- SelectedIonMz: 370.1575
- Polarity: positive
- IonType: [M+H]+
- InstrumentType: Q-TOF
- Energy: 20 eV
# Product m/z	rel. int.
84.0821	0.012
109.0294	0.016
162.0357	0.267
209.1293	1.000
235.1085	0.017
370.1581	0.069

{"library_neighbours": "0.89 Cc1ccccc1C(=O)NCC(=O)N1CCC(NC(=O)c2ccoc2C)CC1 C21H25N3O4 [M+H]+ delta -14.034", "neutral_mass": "369.1489", "candidate_formulas": "C11H25FN7O2PS (-2.7 ppm), C20H20FN3O3 (+3.7 ppm), C15H21ClFN7O (+6.0 ppm), C15H20F5N3O2 (+7.2 ppm), C10H24FN9OS2 (-7.3 ppm); 76 CHNOPSFCl formulas within 10 ppm", "formula": "C20H20FN3O3", "groups": "amide; benzene ring; indole; piperidine; furan; aryl fluoride", "smiles": "c1cc2c(C(=O)N3CCC(NC(=O)c4ccoc4C)CC3)c[nH]c2cc1F"}
